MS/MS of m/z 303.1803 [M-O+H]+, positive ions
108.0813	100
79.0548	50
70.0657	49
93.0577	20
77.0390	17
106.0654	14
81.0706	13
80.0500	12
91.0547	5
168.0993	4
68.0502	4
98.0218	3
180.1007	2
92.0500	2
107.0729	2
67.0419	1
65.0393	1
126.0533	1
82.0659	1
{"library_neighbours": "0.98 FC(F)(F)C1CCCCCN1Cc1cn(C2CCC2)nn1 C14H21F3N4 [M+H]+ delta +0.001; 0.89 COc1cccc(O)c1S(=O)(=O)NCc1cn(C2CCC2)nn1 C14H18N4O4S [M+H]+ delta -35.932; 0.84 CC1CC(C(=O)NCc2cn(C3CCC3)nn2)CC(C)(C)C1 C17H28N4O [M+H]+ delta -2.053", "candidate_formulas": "C11H22F4N4O2 (+0.2 ppm), C11H23ClN8O (-1.2 ppm), C16H22N4O3 (-3.9 ppm), C9H24F2N6O2S (+9.4 ppm); 27 CHNOPSFCl formulas within 10 ppm", "formula": "C16H22N4O3", "fragments": "108.0813 C7H10N+, 79.0548 C6H7+, 70.0657 C4H8N+", "rdbe": "8", "smiles": "CN(C)Cc1nc(C(C)(C)NC(=O)Cc2ccc(O)cc2)no1", "instrument": "Bruker timsTOF Pro 2", "collision_energy": "40 eV", "ccs": "168.0"}
